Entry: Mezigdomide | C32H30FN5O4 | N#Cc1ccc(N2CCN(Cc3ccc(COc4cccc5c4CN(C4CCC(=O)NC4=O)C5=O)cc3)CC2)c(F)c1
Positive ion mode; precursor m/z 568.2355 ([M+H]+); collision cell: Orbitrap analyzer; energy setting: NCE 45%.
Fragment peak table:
252.102:100[C16H14NO2+] 104.062:93 186.092:88[C12H12NO+] 209.096:82[C15H13O+] 235.076:62[C16H11O2+] 105.070:38[C8H9+] 205.101:32 163.067:29[C9H8FN2+] 290.119:28 204.094:16[C11H11FN3+] 224.107:15[C15H14NO+] 335.140:13 363.134:6[C21H19N2O4+] 270.113:5 148.039:5[C8H6NO2+] 91.054:5[C7H7+]
